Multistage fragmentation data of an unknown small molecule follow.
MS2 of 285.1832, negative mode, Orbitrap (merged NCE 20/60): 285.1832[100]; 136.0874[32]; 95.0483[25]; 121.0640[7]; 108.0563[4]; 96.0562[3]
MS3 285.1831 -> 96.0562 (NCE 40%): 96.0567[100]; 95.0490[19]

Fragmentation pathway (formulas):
C15H21N6- -(C11H15N3)-> C4H6N3-
ADDUCT	[M-H]-
FORMULA	C15H22N6
SMILES	Cc1nc(C2CCCN(c3cc(C(C)C)ncn3)C2)n[nH]1
